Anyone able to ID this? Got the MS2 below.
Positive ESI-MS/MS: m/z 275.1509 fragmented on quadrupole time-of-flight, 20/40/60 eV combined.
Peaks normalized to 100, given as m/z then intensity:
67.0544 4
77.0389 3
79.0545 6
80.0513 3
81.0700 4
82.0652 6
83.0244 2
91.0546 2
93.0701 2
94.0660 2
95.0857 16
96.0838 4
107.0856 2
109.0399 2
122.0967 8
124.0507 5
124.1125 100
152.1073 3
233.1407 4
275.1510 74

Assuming [M+H]+, what neutral mass results? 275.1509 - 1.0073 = 274.1436 Da.
Of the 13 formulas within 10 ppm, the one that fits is C14H18N4O2 (+2.4 ppm, RDBE 8).
Sub-formulas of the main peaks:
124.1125 C8H14N+, loss of C6H5N3O2
122.0967 C8H12N+, loss of C6H7N3O2
95.0857 C7H11+, loss of C7H8N4O2
82.0652 C5H8N+, loss of C9H11N3O2
79.0545 C6H7+, loss of C8H12N4O2
Cleavage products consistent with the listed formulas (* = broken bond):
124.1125 *C12CCCCC1NCC2
122.0967 *C12CCCCC1NCC2
Annotation: Cc1nc(-c2noc(C34CCCCC3NCC4)n2)co1, C14H18N4O2
Be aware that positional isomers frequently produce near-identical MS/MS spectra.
